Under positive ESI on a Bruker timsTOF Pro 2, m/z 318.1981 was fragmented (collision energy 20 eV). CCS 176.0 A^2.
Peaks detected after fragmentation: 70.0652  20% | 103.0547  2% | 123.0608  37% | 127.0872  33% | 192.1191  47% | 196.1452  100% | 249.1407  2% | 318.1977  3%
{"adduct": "[M+H]+", "neutral_mass": "317.1903", "fragments": "196.1452 C10H18N3O+, 192.1191 C12H15FN+, 127.0872 C6H11N2O+, 123.0608 C8H8F+, 70.0652 C4H8N+", "formula": "C18H24FN3O", "groups": "tertiary amine; benzene ring; aryl fluoride", "name": "N-[(5-tert-butyl-1,3,4-oxadiazol-2-yl)methyl]-N-[1-(2-fluorophenyl)ethyl]cyclopropanamine", "smiles": "C1CC1N(Cc1nnc(C(C)(C)C)o1)C(C)c1ccccc1F"}
